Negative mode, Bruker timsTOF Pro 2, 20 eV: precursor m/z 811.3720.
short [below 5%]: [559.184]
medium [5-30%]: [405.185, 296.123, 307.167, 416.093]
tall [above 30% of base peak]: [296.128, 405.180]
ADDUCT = [2M-H]-
NEUTRAL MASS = 406.1893
FORMULA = C24H26N2O4
PRECURSOR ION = C48H51N4O8-
GROUPS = amide, phenol, benzene ring, piperidine
SMILES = Cc1noc(C)c1COc1ccccc1C(=O)N1CCC(c2ccc(O)cc2)CC1
